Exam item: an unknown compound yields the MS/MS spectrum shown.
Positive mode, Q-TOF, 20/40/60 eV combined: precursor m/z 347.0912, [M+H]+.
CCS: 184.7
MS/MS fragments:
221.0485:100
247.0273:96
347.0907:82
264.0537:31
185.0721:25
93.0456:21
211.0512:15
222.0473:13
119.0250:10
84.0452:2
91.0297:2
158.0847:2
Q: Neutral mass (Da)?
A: 346.0833
Q: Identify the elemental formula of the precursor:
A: C16H16ClN4O3+
Q: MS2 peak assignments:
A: 264.0537 C12H11ClN3O2+, 247.0273 C12H8ClN2O2+, 221.0485 C11H10ClN2O+
Q: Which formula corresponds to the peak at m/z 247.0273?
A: C12H8ClN2O2+
Q: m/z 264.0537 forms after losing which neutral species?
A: C4H5NO
Q: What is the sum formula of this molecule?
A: C16H15ClN4O3
Q: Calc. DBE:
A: 11
Q: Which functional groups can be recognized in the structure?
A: lactam; urea; benzene ring; pyridine; aryl chloride
Q: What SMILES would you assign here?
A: O=C1CC(NC(=O)Nc2ccnc(Oc3ccccc3Cl)c2)CN1
